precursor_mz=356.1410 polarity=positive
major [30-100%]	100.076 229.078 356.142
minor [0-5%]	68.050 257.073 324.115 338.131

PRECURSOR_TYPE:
[M+H]+
Formula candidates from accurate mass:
C19H18FN3O3 (+1.4 ppm), C17H20F3N3S (+2.0 ppm), C7H18F5N9S (+3.2 ppm), C14H24F3N3S2 (-7.5 ppm); 72 CHNOPSFCl formulas within 10 ppm
Molecular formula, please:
C19H18FN3O3
Which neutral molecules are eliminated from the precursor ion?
CH4O (methanol) to 324.115
Groups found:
amide; methoxy; secondary amine; benzene ring; pyrrolidine; aryl fluoride
Putative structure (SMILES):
COC1CNC(C(=O)Nc2ccc3nc(-c4ccc(F)cc4)oc3c2)C1
Instrument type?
Bruker timsTOF Pro 2
CE:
20 eV
CCS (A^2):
188.1
